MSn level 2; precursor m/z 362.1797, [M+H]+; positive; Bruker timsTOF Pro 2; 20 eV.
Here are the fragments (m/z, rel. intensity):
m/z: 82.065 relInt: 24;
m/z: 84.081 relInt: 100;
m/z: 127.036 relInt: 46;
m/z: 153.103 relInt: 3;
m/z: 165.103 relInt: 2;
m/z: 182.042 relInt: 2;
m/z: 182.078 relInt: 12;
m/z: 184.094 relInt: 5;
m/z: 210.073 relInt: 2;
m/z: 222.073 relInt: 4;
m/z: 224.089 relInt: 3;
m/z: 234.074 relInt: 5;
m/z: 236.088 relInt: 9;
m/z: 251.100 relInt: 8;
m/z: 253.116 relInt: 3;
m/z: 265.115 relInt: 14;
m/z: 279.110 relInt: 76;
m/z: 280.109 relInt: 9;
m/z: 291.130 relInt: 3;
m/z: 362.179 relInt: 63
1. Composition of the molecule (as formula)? C18H21F2N5O
2. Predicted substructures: amide, secondary amine, benzene ring, piperidine, aryl fluoride
3. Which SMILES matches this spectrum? O=C(c1cn(C2CCNCC2)nn1)N(Cc1ccc(F)cc1F)C1CC1
4. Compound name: N-cyclopropyl-N-[(2,4-difluorophenyl)methyl]-1-(piperidin-4-yl)-1H-1,2,3-triazole-4-carboxamide
